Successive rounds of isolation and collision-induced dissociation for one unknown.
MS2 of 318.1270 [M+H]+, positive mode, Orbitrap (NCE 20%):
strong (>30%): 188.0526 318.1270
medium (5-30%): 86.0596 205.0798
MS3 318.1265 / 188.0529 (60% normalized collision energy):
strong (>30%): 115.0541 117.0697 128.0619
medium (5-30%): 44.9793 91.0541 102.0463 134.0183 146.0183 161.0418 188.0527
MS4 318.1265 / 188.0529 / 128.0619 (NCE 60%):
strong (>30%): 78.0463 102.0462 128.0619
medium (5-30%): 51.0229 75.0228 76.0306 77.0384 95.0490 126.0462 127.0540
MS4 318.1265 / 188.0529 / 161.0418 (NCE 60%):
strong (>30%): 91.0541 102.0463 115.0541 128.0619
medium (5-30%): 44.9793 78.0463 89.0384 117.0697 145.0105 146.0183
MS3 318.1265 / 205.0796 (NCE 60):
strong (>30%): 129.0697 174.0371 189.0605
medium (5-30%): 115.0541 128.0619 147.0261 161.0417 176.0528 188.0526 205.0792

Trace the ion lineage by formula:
C16H20N3O2S+, minus C5H10N2O2 gives C11H10NS+, minus CHN gives C10H9S+
C16H20N3O2S+, minus C5H7NO2 gives C11H13N2S+
1. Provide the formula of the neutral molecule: C16H19N3O2S
2. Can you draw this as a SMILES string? Cc1ncsc1-c1ccc(CNC(=O)C2CC(O)CN2)cc1
